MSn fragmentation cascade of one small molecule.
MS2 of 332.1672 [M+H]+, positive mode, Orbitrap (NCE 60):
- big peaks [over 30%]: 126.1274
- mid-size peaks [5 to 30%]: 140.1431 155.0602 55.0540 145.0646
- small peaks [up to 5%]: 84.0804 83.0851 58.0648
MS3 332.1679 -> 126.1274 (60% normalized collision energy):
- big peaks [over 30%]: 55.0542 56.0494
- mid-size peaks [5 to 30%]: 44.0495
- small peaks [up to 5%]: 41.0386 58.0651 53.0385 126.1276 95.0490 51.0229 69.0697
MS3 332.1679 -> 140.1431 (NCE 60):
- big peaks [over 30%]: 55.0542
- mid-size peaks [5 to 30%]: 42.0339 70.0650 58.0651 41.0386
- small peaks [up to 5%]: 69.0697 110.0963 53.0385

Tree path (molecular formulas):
C19H26NO2S+ -(C11H10O2S)-> C8H16N+
C19H26NO2S+ -(C10H8O2S)-> C9H18N+
{"formula": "C19H25NO2S", "smiles": "CC1CCCN(C(C)CS(=O)(=O)c2ccc3ccccc3c2)C1"}
